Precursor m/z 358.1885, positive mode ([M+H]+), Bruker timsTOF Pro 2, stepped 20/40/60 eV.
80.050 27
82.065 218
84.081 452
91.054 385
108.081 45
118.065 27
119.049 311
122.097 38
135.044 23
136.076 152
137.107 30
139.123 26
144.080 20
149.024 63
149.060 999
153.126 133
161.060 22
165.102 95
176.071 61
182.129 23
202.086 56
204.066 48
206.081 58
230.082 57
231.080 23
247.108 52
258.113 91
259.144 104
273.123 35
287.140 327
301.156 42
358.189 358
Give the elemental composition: C18H23N5O3. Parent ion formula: C18H24N5O3+. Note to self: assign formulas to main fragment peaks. 149.060 C9H9O2+; 91.054 C7H7+; 84.081 C5H10N+. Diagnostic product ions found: 91.054 = benzyl/tropylium; 84.081 = tetrahydropyridinium (piperidine type). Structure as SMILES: C(C)(NC(=O)c1nnn(C2CCNCC2)c1C)c1ccc2c(c1)OCO2.
